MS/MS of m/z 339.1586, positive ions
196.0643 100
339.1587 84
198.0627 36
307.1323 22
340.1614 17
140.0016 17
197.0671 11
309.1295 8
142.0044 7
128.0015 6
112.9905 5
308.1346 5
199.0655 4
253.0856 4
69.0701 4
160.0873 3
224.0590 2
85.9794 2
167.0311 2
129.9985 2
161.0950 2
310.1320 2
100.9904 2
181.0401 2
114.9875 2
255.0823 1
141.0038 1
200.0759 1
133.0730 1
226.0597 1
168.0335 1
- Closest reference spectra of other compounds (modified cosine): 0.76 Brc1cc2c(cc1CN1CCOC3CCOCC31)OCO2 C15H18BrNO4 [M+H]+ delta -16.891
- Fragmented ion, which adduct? [M+H]+
- Possible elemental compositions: C19H24F2OS (-0.8 ppm), C16H23ClN4O2 (+1.1 ppm), C14H27O7P (+5.6 ppm); 53 CHNOPSFCl formulas within 10 ppm
- Elemental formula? C16H23ClN4O2
- Fragment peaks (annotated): 307.1323 C15H20ClN4O+; 253.0856 C11H14ClN4O+; 196.0643 C9H11ClN3+; 160.0873 C9H10N3+; 140.0016 C5H3ClN3+; 128.0015 C4H3ClN3+; 112.9905 C4H2ClN2+; 69.0701 C5H9+
- What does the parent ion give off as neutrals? CH4O (methanol) to 307.1323
- SMILES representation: COC1CCN(C(=O)c2nc(N3CCCCC3)ncc2Cl)CC1
- Instrument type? Bruker timsTOF Pro 2
- Energy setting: stepped 20/40/60 eV
- Collision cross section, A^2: 179.0
